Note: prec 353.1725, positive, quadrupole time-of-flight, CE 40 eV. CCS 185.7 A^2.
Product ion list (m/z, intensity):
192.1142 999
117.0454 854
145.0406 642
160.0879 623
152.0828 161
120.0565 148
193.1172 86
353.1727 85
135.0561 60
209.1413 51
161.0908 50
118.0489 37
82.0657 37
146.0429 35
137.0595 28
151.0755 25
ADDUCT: [M+H]+
FRAGMENTS: 209.1413 C10H17N4O+, 192.1142 C10H14N3O+, 160.0879 C9H10N3+, 152.0828 C7H10N3O+, 145.0406 C8H5N2O+, 135.0561 C7H7N2O+, 120.0565 C6H6N3+, 117.0454 C7H5N2+
FORMULA: C18H20N6O2
NAME: N-{[(2R,4R)-4-methoxy-1-(pyrimidin-4-yl)pyrrolidin-2-yl]methyl}-1H-pyrrolo[2,3-b]pyridine-6-carboxamide
SMILES: COC1CC(CNC(=O)c2ccc3cc[nH]c3n2)N(c2ccncn2)C1
